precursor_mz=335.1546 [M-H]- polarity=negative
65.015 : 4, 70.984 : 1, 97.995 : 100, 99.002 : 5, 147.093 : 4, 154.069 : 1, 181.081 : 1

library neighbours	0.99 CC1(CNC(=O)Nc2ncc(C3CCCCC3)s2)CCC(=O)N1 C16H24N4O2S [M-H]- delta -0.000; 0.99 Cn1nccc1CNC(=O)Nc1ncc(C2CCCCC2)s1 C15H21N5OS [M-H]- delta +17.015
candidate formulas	C16H24N4O2S (-0.4 ppm), C9H24N10S2 (-2.4 ppm), C21H21FN2O (-5.7 ppm), C8H20F4N8O2 (-7.9 ppm), C10H24ClF3N6O (-10.0 ppm); 42 CHNOPSFCl formulas within 10 ppm
formula	C16H24N4O2S
smiles	NC(=O)CC1CC(NC(=O)Nc2ncc(C3CCCCC3)s2)C1
instrument	Bruker timsTOF Pro 2
collision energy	60 eV
ccs	188.1
